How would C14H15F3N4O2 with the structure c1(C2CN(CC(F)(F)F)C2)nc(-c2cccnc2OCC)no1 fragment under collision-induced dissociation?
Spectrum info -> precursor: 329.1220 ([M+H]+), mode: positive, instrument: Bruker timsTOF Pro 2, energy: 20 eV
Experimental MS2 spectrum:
	329.1228 : 243 C14H16F3N4O2+
	301.0913 : 78 C12H12F3N4O2+
	218.0930 : 299 C11H12N3O2+
	190.0617 : 905 C9H8N3O2+
	176.0824 : 39
	166.0479 : 56
	164.0824 : 999
	162.0301 : 37 C7H4N3O2+
	148.0508 : 67 C7H6N3O+
	140.0692 : 37 C5H9F3N+
	136.0510 : 432 C6H6N3O+
	112.0374 : 248 C3H5F3N+
Collision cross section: 175.1
